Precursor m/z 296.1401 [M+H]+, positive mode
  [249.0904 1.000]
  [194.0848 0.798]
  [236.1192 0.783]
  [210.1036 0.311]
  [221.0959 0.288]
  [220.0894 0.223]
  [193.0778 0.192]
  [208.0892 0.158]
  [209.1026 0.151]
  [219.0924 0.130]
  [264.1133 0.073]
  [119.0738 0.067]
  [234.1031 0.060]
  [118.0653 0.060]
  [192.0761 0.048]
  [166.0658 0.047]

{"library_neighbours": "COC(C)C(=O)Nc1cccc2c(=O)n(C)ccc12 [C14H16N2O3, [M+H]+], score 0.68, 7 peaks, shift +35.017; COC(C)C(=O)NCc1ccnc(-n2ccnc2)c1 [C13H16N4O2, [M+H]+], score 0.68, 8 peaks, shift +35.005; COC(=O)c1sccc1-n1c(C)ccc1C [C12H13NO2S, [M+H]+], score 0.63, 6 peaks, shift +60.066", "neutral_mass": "295.1321", "candidate_formulas": "C10H17N9S (+0.2 ppm), C12H20F3N3S (-0.6 ppm), C17H17N3O2 (+2.5 ppm), C14H21ClF3N (+4.6 ppm), C10H14FN9O (+7.8 ppm); 23 CHNOPSFCl formulas within 10 ppm", "formula": "C17H17N3O2", "fragments": "264.1133 C16H14N3O+; 236.1192 C15H14N3+; 220.0894 C14H10N3+; 210.1036 C13H12N3+; 208.0892 C13H10N3+; 194.0848 C13H10N2+; 193.0778 C13H9N2+; 119.0738 C8H9N+", "groups": "amide, methoxy, benzene ring, pyrazole", "smiles": "COC(C)C(=O)Nc1ccc(-n2ncc3ccccc32)cc1", "name": "N-[4-(1H-indazol-1-yl)phenyl]-2-methoxypropanamide", "instrument": "Bruker timsTOF Pro 2", "collision_energy": "40 eV"}
